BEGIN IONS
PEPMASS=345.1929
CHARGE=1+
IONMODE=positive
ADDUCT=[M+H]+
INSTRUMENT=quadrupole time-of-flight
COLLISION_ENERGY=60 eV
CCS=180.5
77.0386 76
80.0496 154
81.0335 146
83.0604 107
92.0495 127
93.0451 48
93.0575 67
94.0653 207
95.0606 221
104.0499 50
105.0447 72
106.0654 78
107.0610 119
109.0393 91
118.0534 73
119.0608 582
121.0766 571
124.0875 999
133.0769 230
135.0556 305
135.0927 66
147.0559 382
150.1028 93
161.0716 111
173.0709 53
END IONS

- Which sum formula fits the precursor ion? C18H25N4O3+
- Label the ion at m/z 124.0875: C6H10N3+
- Predicted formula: C18H24N4O3
- Key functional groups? amide, lactam, furan, pyrazole
- Proposed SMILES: CCN(Cc1ccoc1)C(=O)C1CCC(=O)N(C)C1c1cnn(C)c1
